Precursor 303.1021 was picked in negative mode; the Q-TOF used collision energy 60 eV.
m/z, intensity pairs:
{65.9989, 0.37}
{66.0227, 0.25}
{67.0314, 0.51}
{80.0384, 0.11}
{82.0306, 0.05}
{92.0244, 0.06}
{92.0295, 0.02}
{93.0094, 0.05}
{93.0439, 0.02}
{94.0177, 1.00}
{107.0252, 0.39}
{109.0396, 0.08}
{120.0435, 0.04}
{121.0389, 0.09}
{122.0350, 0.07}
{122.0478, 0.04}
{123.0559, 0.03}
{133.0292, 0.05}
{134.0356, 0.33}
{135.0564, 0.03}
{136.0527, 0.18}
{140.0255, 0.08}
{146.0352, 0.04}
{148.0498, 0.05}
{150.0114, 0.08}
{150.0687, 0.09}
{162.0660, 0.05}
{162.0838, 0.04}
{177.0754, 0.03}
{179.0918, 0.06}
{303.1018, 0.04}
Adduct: [M-H]-
Formula: C15H17ClN4O
Groups: amide; aniline nitrogen; benzene ring; piperazine; pyrazole; aryl chloride
Smiles: Cc1ccc(Cl)cc1N1CCN(C(=O)c2cn[nH]c2)CC1
Name: 1-(5-chloro-2-methylphenyl)-4-(1H-pyrazole-4-carbonyl)piperazine
